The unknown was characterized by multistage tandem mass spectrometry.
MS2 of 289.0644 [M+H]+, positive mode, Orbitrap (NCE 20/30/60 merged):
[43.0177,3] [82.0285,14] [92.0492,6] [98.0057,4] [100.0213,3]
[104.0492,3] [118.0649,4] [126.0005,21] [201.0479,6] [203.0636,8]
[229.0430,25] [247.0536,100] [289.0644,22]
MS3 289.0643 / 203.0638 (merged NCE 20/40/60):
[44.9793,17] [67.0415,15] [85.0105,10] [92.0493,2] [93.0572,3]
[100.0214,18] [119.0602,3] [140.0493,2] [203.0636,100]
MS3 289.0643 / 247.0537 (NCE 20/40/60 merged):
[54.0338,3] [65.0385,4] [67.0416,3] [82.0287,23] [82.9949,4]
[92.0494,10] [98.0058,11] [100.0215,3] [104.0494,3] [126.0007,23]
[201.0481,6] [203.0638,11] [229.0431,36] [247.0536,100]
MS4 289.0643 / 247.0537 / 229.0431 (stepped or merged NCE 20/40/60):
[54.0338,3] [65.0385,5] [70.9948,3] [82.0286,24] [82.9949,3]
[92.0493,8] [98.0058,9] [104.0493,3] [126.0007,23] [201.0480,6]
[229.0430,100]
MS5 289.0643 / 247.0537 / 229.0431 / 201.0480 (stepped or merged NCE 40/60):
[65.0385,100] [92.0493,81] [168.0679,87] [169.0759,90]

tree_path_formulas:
C14H13N2O3S+, minus C3H2O3 gives C11H11N2S+
C14H13N2O3S+, minus C2H2O gives C12H11N2O2S+, minus H2O gives C12H9N2OS+, minus CO gives C11H9N2S+
Formula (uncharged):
C14H12N2O3S
SMILES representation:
CC(=O)N(c1ccccc1)c1nc(C=CC(=O)O)cs1
